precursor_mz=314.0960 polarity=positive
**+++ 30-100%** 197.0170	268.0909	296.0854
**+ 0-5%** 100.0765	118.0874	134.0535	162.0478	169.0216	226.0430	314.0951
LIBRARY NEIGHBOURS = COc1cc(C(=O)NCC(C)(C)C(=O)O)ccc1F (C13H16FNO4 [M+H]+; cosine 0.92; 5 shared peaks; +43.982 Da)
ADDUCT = [M+H]+
FORMULA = C15H17ClFNO3
FRAGMENTS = 296.0854 C15H16ClFNO2+, 268.0909 C14H16ClFNO+, 226.0430 C11H10ClFNO+, 197.0170 C10H7ClFO+, 169.0216 C9H7ClF+
SMILES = Fc1cccc(Cl)c1C1CC1C(=O)NCC(C)(C)C(=O)O
INSTRUMENT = Bruker timsTOF Pro 2
COLLISION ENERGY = 20 eV
CCS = 168.6
